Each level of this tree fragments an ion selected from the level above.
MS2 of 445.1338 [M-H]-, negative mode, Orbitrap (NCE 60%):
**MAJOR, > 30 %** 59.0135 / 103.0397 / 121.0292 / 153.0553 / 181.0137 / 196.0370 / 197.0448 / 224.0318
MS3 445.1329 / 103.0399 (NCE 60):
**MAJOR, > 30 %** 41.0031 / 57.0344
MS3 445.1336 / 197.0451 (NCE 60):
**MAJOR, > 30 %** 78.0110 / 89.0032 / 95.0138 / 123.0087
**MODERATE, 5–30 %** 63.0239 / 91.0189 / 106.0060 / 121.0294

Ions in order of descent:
C19H25O12-, minus C15H18O9 gives C4H7O3-
C19H25O12-, minus C10H16O7 gives C9H9O5-
formula: C19H26O12
class: Tannins / Hydrolyzable tannins
smiles: COc1cc(C(=O)OCC2OC(OC(C)(C)C(=O)O)C(O)C(O)C2O)cc(OC)c1O
